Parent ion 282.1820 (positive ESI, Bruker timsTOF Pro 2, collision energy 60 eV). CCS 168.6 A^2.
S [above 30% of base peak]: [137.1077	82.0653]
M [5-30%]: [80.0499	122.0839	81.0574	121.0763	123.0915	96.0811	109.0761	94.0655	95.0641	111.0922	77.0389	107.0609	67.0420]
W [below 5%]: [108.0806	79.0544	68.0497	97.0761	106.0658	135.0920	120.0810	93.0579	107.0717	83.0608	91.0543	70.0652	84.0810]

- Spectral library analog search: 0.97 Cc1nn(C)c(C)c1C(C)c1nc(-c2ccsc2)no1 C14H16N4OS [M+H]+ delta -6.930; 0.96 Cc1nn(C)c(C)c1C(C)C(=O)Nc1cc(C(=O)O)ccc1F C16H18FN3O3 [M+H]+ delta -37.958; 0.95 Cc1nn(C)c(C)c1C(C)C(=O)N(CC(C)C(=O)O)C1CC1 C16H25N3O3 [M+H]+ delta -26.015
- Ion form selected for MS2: [M+H]+
- Candidate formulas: C14H23N3O3 (+2.8 ppm), C12H25F2N3S (+3.6 ppm), C9H24ClN7O (+5.8 ppm), C12H20FN7 (-6.0 ppm); 11 CHNOPSFCl formulas within 10 ppm
- Elemental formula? C14H23N3O3
- Can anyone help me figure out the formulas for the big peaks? 137.1077 C8H13N2+; 123.0915 C7H11N2+; 122.0839 C7H10N2+; 121.0763 C7H9N2+; 96.0811 C6H10N+; 82.0653 C5H8N+; 81.0574 C5H7N+; 80.0499 C5H6N+
- Proposed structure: Cc1nn(C)c(C)c1C(C)C(=O)NCC(C)CC(=O)O
